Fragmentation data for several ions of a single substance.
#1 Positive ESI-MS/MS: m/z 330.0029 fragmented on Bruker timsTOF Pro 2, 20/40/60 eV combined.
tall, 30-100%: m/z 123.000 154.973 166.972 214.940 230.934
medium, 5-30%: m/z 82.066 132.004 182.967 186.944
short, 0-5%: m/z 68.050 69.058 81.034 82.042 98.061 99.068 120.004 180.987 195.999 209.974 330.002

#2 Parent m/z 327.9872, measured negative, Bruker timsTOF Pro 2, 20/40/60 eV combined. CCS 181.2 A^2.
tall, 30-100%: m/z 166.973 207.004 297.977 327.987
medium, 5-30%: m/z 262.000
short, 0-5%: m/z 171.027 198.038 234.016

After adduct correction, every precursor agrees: 328.9956 from 330.0029 as [M+H]+; 328.9945 from 327.9872 as [M-H]-.
Formula: C13H12ClNO3S2
Fragments: from the [M-H]- precursor, 297.977 C12H9ClNO2S2-, 262.000 C12H8NO2S2-, 166.973 C8H4ClS-
Smiles: O=S(=O)(NC1C2COCC21)c1sc2ccccc2c1Cl
